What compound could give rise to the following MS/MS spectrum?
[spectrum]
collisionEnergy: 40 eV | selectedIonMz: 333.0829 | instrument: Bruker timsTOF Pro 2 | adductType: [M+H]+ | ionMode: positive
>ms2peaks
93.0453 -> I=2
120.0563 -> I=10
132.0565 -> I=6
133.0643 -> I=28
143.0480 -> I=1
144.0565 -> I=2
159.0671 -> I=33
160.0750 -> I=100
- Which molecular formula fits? C15H13FN4O2S
- Top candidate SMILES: Cc1ccc(F)c(S(=O)(=O)Nc2cccnc2-n2cccn2)c1
- Proposed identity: 2-fluoro-5-methyl-N-[2-(1H-pyrazol-1-yl)pyridin-3-yl]benzene-1-sulfonamide
